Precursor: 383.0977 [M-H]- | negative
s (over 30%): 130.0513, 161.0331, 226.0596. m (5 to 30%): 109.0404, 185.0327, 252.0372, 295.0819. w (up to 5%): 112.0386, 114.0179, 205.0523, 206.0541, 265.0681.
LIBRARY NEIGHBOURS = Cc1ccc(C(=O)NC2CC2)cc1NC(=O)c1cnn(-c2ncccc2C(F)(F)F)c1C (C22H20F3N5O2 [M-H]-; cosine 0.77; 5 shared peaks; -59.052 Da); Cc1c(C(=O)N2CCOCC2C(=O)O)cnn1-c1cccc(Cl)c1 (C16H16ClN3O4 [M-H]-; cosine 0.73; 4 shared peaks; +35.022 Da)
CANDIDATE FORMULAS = C16H15F3N4O4 (+1.1 ppm), C15H22F2O7S (-1.2 ppm), C19H14F6N2 (-3.0 ppm); 160 CHNOPSFCl formulas within 10 ppm
FORMULA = C16H15F3N4O4
FRAGMENTS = 295.0819 C13H10F3N4O-, 226.0596 C10H7F3N3-, 206.0541 C10H6F2N3-, 130.0513 C5H8NO3-, 109.0404 C5H5N2O-
GROUPS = carboxylic acid; amide; pyridine; morpholine; pyrazole; trifluoromethyl
SMILES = Cc1c(C(=O)N2CCOC(C(=O)O)C2)cnn1-c1ccc(C(F)(F)F)cn1
INSTRUMENT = Bruker timsTOF Pro 2
COLLISION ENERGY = 40 eV
CCS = 191.8
